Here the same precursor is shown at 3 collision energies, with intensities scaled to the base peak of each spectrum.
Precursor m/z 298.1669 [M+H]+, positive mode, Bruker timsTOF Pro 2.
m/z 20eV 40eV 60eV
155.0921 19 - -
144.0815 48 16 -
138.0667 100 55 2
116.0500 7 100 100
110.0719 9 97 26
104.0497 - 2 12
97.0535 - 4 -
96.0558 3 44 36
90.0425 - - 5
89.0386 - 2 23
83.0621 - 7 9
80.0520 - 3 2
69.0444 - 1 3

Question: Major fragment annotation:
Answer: 155.0921 C6H11N4O+; 144.0815 C10H10N+; 138.0667 C6H8N3O+; 110.0719 C5H8N3+; 104.0497 C7H6N+; 96.0558 C4H6N3+
Question: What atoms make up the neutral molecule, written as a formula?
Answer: C16H19N5O
Question: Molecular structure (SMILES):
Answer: Cn1ncc(CCC(=O)NC(C)(C)c2cccc(C#N)c2)n1
